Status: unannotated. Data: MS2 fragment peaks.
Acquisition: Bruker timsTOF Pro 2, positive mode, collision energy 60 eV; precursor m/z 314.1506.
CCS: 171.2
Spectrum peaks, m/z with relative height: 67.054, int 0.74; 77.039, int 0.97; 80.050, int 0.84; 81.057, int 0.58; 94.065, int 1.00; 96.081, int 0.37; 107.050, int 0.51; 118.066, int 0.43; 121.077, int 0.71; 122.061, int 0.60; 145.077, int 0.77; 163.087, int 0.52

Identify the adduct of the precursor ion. [M+H]+. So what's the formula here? C17H19N3O3. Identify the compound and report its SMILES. Cc1ncc(C(=O)Nc2cc(C(=O)O)ccc2C)c(C(C)C)n1.
